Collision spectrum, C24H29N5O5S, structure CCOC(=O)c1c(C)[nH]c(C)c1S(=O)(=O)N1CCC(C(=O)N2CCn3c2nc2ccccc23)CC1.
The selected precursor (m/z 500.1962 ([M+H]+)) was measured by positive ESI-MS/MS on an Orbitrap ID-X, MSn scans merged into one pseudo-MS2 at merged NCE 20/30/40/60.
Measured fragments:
**5 to 30%** 65.039 [C5H5+]	80.049 [C5H6N+]	82.065 [C5H8N+]	92.049 [C6H6N+]	331.086 [C15H15N4O3S+]
**over 30%** 119.060 [C7H7N2+]	160.087 [C9H10N3+]	269.140 [C15H17N4O+]
